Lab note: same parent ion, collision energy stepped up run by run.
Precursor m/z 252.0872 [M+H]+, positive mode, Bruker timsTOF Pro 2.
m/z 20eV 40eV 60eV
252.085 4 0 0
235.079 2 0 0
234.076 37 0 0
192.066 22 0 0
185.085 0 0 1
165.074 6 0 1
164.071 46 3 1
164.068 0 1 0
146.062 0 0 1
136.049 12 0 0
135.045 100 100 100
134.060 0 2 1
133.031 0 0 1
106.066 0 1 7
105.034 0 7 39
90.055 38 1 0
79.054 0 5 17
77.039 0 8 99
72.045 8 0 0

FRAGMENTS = 234.076 C12H12NO4+; 192.066 C10H10NO3+; 164.071 C9H10NO2+; 135.045 C8H7O2+; 105.034 C7H5O+; 90.055 C3H8NO2+; 79.054 C6H7+; 77.039 C6H5+
FORMULA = C12H13NO5
SMILES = O=C(O)CCNC(=O)Cc1ccc2c(c1)OCO2
